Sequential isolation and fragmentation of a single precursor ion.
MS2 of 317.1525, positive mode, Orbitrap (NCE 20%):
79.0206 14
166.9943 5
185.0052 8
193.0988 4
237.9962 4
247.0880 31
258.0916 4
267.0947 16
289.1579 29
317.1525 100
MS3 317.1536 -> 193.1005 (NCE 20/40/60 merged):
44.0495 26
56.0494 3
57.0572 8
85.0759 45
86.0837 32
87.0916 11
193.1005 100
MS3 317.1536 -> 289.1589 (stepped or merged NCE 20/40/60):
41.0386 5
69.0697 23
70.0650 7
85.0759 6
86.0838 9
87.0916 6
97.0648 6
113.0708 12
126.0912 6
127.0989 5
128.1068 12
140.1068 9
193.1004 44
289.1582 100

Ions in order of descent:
C14H25N2O4S+ -(C7H8O2)-> C7H17N2O2S+
C14H25N2O4S+ -(CO)-> C13H25N2O3S+
Which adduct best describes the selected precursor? [M+H-H2O]+
Which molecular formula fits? C14H26N2O5S
Write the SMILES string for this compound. CCCS(=O)(=O)N1CCN(C(=O)CC(C)(C)CC(=O)O)CC1
